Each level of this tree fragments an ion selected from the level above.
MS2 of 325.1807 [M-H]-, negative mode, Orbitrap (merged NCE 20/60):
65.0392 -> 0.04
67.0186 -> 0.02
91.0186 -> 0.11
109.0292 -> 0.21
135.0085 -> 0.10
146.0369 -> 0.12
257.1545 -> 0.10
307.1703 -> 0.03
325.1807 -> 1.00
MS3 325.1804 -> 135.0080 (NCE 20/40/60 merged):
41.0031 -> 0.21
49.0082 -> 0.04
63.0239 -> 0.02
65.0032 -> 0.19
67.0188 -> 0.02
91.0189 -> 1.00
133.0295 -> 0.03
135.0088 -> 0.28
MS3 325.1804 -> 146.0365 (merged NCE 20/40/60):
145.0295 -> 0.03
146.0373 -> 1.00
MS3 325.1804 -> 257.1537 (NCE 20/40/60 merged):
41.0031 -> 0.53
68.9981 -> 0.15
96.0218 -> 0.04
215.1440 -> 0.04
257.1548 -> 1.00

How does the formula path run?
C21H25O3- -(C14H22)-> C7H3O3-
C21H25O3- -(C12H19O)-> C9H6O2-
formula	C21H26O3
class	Organic oxygen compounds / Organooxygen compounds
smiles	O=C(CCCCCCCCc1ccccc1)c1c(O)cccc1O
name	Malabaricone a
main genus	Myristica
